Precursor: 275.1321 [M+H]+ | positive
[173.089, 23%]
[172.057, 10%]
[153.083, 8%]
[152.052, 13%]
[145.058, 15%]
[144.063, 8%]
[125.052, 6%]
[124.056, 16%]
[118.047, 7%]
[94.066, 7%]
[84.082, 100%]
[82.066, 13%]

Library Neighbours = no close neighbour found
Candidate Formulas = C11H16F2N4O2 (+2.5 ppm), C11H19FN4OS (-5.6 ppm), C6H17ClF2N8 (+5.6 ppm), C13H23ClN2S (-8.1 ppm); 17 CHNOPSFCl formulas within 10 ppm
Formula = C11H16F2N4O2
Precursor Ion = C11H17F2N4O2+
Fragments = 84.082 C5H10N+; 82.066 C5H8N+
Rdbe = 5
Smiles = CCOC(=O)c1nnn(C2CCNCC2)c1C(F)F
Instrument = Bruker timsTOF Pro 2
Collision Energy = 40 eV
Ccs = 164.1
